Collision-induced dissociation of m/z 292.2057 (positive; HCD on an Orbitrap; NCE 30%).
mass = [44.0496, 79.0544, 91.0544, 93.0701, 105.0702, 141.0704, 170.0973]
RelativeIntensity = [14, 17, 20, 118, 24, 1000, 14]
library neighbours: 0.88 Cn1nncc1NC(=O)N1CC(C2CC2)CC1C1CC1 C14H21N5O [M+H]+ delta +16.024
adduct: [M+H]+
neutral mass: 291.1987
formula: C21H25N
fragments: 141.0704 C11H9+; 93.0701 C7H9+
diagnostic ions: 91.0544 = benzyl/tropylium
class: Naphthalenes
smiles: CN(CC=CC#CC(C)(C)C)Cc1cccc2ccccc12
name: terbinafine
